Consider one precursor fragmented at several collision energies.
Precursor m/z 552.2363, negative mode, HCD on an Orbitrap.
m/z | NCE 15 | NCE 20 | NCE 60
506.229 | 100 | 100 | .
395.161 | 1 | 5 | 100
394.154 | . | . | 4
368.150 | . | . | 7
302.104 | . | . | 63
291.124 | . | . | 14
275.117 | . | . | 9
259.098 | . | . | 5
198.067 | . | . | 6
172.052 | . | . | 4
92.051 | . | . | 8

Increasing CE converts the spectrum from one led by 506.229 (C29H28N7O2-) to one led by 395.161 (C23H19N6O-).
- Ion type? [M+HCOO]-
- Fragment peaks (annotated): 506.229 C29H28N7O2-, 395.161 C23H19N6O-, 302.104 C17H12N5O-
- Provide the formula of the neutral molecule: C29H29N7O2
- Which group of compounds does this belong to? Anilides
- What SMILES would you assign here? Cc1cc(NC(=O)c2cccc(NC(=O)C=CCN(C)C)c2)ccc1Nc1nccc(-c2cccnc2)n1
- Title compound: JNK-IN-8
